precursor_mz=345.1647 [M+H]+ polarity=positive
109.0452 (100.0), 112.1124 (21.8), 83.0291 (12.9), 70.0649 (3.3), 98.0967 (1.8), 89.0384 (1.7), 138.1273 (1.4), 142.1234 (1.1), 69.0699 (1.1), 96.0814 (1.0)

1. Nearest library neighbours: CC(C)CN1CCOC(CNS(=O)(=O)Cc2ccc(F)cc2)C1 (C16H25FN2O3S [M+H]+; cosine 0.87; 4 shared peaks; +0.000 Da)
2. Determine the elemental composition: C16H25FN2O3S
3. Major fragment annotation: 112.1124 C7H14N+, 109.0452 C7H6F+, 70.0649 C4H8N+
4. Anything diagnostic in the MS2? 109.0452 = fluorobenzyl
5. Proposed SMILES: CC1CCN(CC(O)CNS(=O)(=O)Cc2ccccc2F)CC1
6. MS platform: Bruker timsTOF Pro 2
7. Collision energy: 60 eV
8. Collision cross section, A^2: 175.6
